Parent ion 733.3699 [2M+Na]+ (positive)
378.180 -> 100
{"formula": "C20H25N3O3", "precursor_ion": "C40H50N6NaO6+", "fragments": "378.180 C20H25N3NaO3+", "instrument": "Bruker timsTOF Pro 2", "collision_energy": "20 eV", "ccs": "265.9"}
